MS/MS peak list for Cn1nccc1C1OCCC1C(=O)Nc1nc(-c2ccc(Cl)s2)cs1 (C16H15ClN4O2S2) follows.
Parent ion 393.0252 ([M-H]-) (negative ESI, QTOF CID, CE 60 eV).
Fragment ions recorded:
136.9518 : 109
149.0354 : 100 "C7H5N2O2-"
177.9666 : 78 "C7H2N2S2-"
178.9737 : 90 "C7H3N2S2-"
189.0770 : 50
213.9434 : 251 "C7H3ClN2S2-"
219.0887 : 999
Ion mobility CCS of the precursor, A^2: 205.1
